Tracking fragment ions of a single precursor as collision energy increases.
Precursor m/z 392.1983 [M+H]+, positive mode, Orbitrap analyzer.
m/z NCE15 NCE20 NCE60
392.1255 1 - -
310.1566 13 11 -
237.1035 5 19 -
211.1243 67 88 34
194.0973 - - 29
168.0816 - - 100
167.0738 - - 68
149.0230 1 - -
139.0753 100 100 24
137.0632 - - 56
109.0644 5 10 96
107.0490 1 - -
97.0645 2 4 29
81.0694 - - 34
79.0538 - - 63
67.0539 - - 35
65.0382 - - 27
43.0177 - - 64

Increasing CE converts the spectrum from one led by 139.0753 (C8H11O2+) to one led by 168.0816 (C9H11FNO+).
What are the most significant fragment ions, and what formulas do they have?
310.1566 C15H21FN3O3+; 237.1035 C12H14FN2O2+; 211.1243 C11H16FN2O+; 194.0973 C11H13FNO+; 168.0816 C9H11FNO+; 167.0738 C9H10FNO+; 139.0753 C8H11O2+; 137.0632 C8H8FN+
Molecular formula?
C20H26FN3O4
Assigned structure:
COCC(NC(=O)N1CCN(c2ccc(F)c(OC)c2)CC1)c1ccc(C)o1
